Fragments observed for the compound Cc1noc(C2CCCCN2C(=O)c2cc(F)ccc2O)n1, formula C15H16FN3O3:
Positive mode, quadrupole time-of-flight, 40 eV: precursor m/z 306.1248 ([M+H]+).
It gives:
productMz 83.029; I 4
productMz 84.081; I 100
productMz 111.024; I 6
productMz 139.020; I 46
